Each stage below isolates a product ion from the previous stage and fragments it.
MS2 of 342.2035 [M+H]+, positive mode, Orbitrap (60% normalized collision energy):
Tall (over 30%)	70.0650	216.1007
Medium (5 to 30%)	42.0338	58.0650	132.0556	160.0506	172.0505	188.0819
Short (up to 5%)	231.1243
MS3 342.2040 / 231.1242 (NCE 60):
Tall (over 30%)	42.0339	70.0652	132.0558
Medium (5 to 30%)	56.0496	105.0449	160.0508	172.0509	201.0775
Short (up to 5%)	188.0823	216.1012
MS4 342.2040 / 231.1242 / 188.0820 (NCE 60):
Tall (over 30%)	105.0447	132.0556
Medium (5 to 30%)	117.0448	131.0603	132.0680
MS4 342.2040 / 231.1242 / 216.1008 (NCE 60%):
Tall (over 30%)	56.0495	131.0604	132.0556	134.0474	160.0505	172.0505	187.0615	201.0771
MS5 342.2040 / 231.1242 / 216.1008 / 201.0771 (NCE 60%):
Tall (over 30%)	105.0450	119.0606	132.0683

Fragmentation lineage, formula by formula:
C17H24N7O+, minus C5H9N3 gives C12H15N4O+, minus C2H5N gives C10H10N3O+
C17H24N7O+, minus C5H9N3 gives C12H15N4O+, minus CH3 gives C11H12N4O+, minus CH3 gives C10H9N4O+
Formula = C17H23N7O
Smiles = c12[nH]c(=O)[nH]c1cccc2N1CCN(Cc2nc(C(C)C)n[nH]2)CC1
